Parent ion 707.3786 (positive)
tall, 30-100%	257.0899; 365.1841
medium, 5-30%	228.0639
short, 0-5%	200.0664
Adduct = [2M+Na]+
Formula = C20H26N2O3
Smiles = CCOc1ccccc1C(=O)NCC(=O)N1CC2(CCC2)C1C1CC1
Instrument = Bruker timsTOF Pro 2
Collision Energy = 60 eV
Ccs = 273.3
